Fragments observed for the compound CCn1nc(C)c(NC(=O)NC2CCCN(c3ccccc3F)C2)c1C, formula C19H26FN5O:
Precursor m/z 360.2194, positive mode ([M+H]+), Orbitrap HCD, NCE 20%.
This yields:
high, 30-100%: 166.0975 [C8H12N3O+] / 178.1027 [C11H13FN+] / 195.1293 [C11H16FN2+] / 360.2191 [C19H27FN5O+]
mid, 5-30%: 221.1086 [C12H14FN2O+]
low, 0-5%: 140.1182 [C7H14N3+]
